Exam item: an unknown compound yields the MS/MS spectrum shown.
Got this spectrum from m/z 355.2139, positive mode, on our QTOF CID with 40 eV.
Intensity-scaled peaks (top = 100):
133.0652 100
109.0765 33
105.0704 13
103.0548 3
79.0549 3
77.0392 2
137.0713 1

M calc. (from [M+H]+): 355.2139 - 1.0073 = 354.2066 Da
Taking C20H26N4O2 from the 38 candidates at 10 ppm (+3.0 ppm error, RDBE 10).
Identify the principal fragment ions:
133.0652 C9H9O+, loss of C11H18N4O
109.0765 C6H9N2+, loss of C14H18N2O2
105.0704 C8H9+, loss of C12H18N4O2
103.0548 C8H7+, loss of C12H20N4O2
79.0549 C6H7+, loss of C14H20N4O2
Structural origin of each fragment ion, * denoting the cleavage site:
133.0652 *C(=O)c1ccc(CC)cc1
109.0765 *Cc1c(C)n[nH]c1C
105.0704 *c1ccc(CC)cc1
103.0548 *c1ccc(CC)cc1
Best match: CCc1ccc(C(=O)N2CCN(C(=O)Cc3c(C)n[nH]c3C)CC2)cc1 [C20H26N4O2]
